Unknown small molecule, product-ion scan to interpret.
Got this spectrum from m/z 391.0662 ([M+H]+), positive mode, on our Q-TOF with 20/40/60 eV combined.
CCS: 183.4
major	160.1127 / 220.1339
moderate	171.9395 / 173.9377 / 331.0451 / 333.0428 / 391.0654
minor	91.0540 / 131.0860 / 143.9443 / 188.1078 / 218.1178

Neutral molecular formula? C18H19BrN2O3
Compound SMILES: COC(=O)C1(c2ccccc2)CCN(C(=O)c2cc(Br)c[nH]2)CC1
